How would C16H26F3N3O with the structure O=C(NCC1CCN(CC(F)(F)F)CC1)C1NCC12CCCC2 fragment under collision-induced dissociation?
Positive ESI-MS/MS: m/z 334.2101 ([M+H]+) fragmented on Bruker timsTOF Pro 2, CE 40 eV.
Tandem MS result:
m/z 79.0549 h 20, m/z 81.0706 h 23 ion C6H9+, m/z 93.0708 h 12, m/z 95.0863 h 31 ion C7H11+, m/z 109.0654 h 99 ion C7H9O+, m/z 110.0970 h 63 ion C7H12N+, m/z 178.0844 h 37 ion C8H11F3N+, m/z 180.0999 h 100 ion C8H13F3N+
